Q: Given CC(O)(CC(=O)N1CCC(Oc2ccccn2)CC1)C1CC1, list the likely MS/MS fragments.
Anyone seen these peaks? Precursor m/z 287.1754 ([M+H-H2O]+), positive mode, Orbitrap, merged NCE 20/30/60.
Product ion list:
m/z;Height
55.0540;28
67.0539;58
79.0539;32
81.0695;65
84.0804;64
96.0440;43
109.0645;69
110.0597;35
150.0911;19
192.1381;100
204.1018;26
287.1758;30
